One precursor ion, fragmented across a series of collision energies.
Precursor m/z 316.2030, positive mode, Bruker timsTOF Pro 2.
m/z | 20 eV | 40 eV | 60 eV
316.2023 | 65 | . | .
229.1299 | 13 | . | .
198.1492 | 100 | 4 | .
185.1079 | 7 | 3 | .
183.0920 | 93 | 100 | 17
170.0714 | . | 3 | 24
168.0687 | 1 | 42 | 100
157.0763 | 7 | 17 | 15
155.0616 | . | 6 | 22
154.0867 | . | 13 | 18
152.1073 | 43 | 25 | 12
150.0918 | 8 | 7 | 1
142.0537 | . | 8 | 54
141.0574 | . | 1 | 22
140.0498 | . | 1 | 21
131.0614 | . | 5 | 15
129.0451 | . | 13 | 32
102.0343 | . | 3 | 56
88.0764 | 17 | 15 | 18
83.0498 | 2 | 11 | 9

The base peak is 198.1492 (C11H20NO2+) when the collision energy is low and 168.0687 (C11H8N2+) when it is high.
Precursor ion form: [M+H]+. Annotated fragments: 198.1492 C11H20NO2+, 183.0920 C12H11N2+, 170.0714 C10H8N3+, 168.0687 C11H8N2+, 157.0763 C10H9N2+, 155.0616 C10H7N2+, 154.0867 C8H12NO2+, 152.1073 C9H14NO+. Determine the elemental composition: C18H25N3O2. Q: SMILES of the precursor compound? CCOC1CC(CNc2ccc(C#N)cc2)(N2CCOCC2)C1. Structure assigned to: 4-({[3-ethoxy-1-(morpholin-4-yl)cyclobutyl]methyl}amino)benzonitrile.
